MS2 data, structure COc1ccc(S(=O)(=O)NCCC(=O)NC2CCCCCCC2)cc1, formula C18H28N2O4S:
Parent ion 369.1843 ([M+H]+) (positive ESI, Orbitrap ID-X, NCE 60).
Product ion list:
41.0385 = 0.037, 55.0541 = 0.078, 69.0696 = 0.382, 77.0383 = 0.073, 79.0539 = 0.047, 92.0254 = 0.074, 95.0489 = 0.257, 105.0444 = 0.047, 107.0490 = 0.038, 109.0064 = 0.037, 123.0438 = 0.362, 125.0595 = 0.387, 135.0551 = 0.447, 155.0159 = 0.120, 171.0110 = 1.000
